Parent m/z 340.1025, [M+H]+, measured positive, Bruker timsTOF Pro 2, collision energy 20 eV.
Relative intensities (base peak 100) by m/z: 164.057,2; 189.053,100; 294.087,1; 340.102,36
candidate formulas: C15H17NO8 (-0.6 ppm), C11H14ClN9O2 (-2.0 ppm), C14H12F3N5O2 (+2.7 ppm), C14H15F2N5OS (-3.9 ppm); 74 CHNOPSFCl formulas within 10 ppm
formula: C14H12F3N5O2
fragments: 189.053 C9H8F3O+
smiles: C(Oc1cccc(Cn2nnc3c(cnn3C)c2=O)c1)C(F)(F)F
